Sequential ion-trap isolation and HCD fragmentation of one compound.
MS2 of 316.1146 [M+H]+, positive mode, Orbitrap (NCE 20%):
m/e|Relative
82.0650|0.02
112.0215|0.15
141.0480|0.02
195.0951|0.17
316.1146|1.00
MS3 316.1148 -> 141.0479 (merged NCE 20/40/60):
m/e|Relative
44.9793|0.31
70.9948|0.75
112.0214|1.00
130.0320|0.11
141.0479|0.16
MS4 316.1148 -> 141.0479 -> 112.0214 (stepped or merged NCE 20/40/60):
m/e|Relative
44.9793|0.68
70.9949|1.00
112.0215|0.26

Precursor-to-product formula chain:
C13H22N3O2S2+ -(C7H13NO2S)-> C6H9N2S+ -(CH3N)-> C5H6NS+
Predicted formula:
C13H21N3O2S2
Please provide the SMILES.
C1CN(Cc2csc(C)n2)CCC1NS(=O)(=O)C1CC1
